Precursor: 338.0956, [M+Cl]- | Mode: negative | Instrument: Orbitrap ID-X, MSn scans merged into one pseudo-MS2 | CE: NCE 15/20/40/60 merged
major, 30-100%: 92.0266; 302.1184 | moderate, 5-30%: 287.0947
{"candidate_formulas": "C20H17NO2 (+0.9 ppm), C15H20F3NS (-2.2 ppm), C12H21N3O4S (+3.0 ppm), C15H18ClN5 (+3.7 ppm); 18 CHNOPSFCl formulas within 5 ppm", "formula": "C20H17NO2", "fragments": "302.1184 C20H16NO2-, 287.0947 C19H13NO2-", "smiles": "COc1cccc(C(=O)Nc2cccc(-c3ccccc3)c2)c1", "name": "N-[1,1'-biphenyl]-3-yl-3-methoxybenzamide"}
